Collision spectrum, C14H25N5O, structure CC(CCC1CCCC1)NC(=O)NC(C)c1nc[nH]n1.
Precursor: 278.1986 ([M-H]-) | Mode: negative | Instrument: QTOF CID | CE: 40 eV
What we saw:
# > 30 %
111.068
# 5–30 %
68.026,94.042
